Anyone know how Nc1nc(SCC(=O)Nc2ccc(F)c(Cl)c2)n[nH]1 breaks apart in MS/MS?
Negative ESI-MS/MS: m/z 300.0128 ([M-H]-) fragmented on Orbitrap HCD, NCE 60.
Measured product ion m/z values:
strong (>30%): 57.975 114.000 115.008 127.008 155.003
medium (5-30%): 144.001 168.997 226.029
